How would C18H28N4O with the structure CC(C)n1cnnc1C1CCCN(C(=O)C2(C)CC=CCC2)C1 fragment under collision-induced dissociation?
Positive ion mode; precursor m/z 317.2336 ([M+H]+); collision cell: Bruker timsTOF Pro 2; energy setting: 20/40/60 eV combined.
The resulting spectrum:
<peaks>
67.0553=5 <C5H7+>
93.0706=3 <C7H9+>
95.0861=48 <C7H11+>
96.0563=3 <C4H6N3+>
124.0876=28 <C6H10N3+>
151.0986=3 <C7H11N4+>
153.1141=24 <C7H13N4+>
166.1346=3 <C9H16N3+>
195.1611=50 <C10H19N4+>
317.2346=100 <C18H29N4O+>
</peaks>
